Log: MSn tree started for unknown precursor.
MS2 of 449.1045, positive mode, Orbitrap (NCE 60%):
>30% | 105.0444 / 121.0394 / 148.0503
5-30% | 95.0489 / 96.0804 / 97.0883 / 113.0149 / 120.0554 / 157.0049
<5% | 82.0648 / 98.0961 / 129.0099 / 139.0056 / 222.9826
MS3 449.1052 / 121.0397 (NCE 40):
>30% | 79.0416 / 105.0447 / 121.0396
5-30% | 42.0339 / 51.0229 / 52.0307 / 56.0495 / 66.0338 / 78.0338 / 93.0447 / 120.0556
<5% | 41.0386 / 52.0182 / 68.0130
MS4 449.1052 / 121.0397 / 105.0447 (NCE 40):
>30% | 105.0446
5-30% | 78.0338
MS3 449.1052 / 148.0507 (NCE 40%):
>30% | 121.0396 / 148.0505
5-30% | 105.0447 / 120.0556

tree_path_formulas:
C20H22ClN4O4S+, minus C13H16ClNO3S gives C7H6N3O+
ADDUCT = [M+H]+
FORMULA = C20H21ClN4O4S
SMILES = COc1ccc(Cl)cc1S(=O)(=O)NC1(c2nc(-c3ccncc3)no2)CCCCC1
